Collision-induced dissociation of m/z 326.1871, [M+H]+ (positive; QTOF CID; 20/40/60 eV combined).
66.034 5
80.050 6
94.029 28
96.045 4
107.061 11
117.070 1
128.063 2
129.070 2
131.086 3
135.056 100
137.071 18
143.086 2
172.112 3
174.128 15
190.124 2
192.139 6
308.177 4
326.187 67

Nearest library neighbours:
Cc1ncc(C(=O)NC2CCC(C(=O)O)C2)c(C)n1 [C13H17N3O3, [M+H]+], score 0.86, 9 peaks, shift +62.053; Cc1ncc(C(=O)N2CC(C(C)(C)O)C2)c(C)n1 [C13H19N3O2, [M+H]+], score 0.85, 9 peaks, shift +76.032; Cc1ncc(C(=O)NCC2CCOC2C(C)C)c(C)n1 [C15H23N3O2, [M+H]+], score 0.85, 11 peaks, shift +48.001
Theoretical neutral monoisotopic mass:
325.1790
Deduce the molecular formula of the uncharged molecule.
C19H23N3O2
Top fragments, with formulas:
174.128 C12H16N+; 137.071 C7H9N2O+; 135.056 C7H7N2O+; 107.061 C6H7N2+; 80.050 C5H6N+
Neutral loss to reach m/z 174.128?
C7H8N2O2
Can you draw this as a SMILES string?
Cc1ncc(C(=O)N2CCC(c3ccccc3CO)CC2)c(C)n1
What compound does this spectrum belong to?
{2-[1-(2,4-dimethylpyrimidine-5-carbonyl)piperidin-4-yl]phenyl}methanol
